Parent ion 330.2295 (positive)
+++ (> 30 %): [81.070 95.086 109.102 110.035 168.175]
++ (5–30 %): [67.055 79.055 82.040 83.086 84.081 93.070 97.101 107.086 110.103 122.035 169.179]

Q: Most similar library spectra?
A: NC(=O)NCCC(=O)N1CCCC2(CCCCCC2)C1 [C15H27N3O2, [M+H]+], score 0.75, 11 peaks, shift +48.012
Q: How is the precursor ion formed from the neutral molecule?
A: [M+H]+
Q: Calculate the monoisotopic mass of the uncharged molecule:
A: 329.2216
Q: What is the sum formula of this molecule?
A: C18H27N5O
Q: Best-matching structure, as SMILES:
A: N#CCCn1ccc(NC(=O)N2CCCC3(CCCCC3)CC2)n1
Q: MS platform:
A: Bruker timsTOF Pro 2
Q: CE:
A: 60 eV
Q: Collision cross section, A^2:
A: 186.4
